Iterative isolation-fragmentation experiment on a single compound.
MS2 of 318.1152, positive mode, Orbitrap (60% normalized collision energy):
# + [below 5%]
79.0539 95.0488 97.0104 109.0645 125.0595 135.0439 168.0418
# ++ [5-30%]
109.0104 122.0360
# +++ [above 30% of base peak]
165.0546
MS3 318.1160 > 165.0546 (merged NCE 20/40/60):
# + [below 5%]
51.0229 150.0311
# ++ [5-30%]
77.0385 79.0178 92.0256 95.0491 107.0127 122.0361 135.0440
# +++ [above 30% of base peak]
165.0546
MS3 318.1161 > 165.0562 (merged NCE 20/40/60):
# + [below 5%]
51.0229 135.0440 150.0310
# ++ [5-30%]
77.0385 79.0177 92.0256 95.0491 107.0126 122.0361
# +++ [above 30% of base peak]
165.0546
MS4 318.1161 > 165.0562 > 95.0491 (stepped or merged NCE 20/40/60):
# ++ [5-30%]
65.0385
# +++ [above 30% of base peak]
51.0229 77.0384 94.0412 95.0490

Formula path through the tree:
C17H20NO3S+ -(C8H11NS)-> C9H9O3+
C17H20NO3S+ -(C5H13O3S)-> C12H7N+
ADDUCT: [M+H]+
FORMULA: C17H19NO3S
SMILES: COc1ccc(C(=O)NCC2(c3ccsc3)CC2)c(OC)c1
